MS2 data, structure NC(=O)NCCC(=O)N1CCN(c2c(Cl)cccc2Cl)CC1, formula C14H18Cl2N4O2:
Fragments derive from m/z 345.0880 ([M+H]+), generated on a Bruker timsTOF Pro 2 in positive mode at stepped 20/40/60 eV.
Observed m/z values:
minor, up to 5%: 152.027 / 153.035 / 171.972 / 215.014 / 345.088. intermediate, 5 to 30%: 167.082 / 229.030 / 257.025 / 285.020 / 285.057. dominant, over 30%: 188.004 / 231.046 / 302.082 / 328.062.
